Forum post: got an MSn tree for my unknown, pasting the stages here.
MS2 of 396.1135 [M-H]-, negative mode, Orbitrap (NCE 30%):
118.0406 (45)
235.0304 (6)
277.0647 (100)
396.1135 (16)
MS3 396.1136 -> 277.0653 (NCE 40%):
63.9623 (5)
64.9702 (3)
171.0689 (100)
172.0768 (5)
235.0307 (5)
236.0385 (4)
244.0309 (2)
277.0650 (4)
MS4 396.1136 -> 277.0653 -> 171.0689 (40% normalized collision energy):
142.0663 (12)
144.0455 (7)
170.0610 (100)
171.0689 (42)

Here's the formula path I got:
C19H18N5O3S- -(C6H5N3)-> C13H13N2O3S- -(C2H4NO2S)-> C11H9NO-
Formula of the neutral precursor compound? C19H19N5O3S. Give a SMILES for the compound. CC(NS(=O)(=O)c1cc2c3c(c1)CC(=O)N3CCC2)c1nnc2ccccn12.
